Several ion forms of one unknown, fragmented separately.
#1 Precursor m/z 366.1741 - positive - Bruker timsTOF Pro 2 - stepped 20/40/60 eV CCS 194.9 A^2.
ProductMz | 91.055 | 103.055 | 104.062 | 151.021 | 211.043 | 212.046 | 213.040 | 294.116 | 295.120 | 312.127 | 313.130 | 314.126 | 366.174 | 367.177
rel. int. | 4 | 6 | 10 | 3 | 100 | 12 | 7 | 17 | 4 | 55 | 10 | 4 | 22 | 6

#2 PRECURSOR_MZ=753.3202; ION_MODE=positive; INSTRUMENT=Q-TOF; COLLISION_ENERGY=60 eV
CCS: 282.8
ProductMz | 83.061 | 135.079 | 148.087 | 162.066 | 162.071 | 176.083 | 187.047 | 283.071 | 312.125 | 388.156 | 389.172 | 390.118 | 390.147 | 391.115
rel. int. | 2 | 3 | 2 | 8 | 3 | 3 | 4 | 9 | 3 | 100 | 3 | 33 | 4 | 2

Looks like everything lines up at 365.1668 from 366.1741 as [M+H]+, 365.1655 from 753.3202 as [2M+Na]+ neutral.
{"formula": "C19H27NO4S", "fragments": "from the [2M+Na]+ precursor, 388.156 C19H27NNaO4S+, 162.066 C8H11NaO2+", "smiles": "CCc1ccc(C(=O)N2CCC(OCC3CC3)CC2)cc1S(C)(=O)=O"}
